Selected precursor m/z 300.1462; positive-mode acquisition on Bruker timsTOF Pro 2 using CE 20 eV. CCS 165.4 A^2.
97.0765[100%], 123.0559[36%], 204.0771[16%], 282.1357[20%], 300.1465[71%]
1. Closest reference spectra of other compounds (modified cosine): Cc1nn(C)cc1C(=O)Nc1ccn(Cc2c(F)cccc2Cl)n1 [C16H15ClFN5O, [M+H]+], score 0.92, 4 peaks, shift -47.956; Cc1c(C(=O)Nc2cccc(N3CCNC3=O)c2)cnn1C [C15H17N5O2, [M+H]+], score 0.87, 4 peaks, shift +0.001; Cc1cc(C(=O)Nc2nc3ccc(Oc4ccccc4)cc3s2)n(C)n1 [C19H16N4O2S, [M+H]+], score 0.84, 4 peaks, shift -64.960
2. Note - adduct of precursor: [M+H]+
3. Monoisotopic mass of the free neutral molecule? 299.1382
4. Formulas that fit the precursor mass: C15H17N5O2 (+2.3 ppm), C12H21ClF3N3 (+4.4 ppm), C7H22ClN9S (-6.1 ppm), C10H23FN3O4P (-7.0 ppm), C8H22FN7S2 (+9.1 ppm); 26 CHNOPSFCl formulas within 10 ppm
5. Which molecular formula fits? C15H17N5O2
6. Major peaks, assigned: 282.1357 C15H16N5O+, 204.0771 C10H10N3O2+, 123.0559 C6H7N2O+, 97.0765 C5H9N2+
7. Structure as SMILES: Cc1nn(C)cc1C(=O)Nc1cccc(N2CCNC2=O)c1
